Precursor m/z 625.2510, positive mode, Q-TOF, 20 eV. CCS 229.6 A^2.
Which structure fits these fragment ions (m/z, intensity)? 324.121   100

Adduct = [2M+Na]+
Formula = C17H19NO4
Fragments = 324.121 C17H19NNaO4+
Rdbe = 9
